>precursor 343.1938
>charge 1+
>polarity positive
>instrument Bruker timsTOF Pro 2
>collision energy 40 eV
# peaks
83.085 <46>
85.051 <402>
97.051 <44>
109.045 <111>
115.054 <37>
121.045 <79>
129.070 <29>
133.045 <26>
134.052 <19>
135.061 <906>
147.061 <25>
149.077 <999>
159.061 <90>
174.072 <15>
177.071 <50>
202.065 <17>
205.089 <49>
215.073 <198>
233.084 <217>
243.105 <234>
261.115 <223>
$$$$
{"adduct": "[M+H]+", "formula": "C19H23FN4O", "groups": "amide, benzene ring, aryl fluoride", "smiles": "O=C(Nc1ncn(C2CCCCC2)n1)C1(c2cccc(F)c2)CCC1"}
